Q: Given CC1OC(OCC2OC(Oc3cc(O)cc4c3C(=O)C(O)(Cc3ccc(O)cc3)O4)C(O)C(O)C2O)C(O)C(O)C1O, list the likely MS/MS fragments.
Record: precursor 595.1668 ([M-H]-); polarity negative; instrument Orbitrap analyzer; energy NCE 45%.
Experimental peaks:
**+++ 30-100%** 125.0240 [C6H5O3-], 259.0597 [C14H11O5-], 269.0440 [C15H9O5-]
**++ 5-30%** 151.0033 [C7H3O4-], 153.0189 [C7H5O4-], 178.9980 [C8H3O5-], 243.0650 [C14H11O4-], 287.0544 [C15H11O6-]
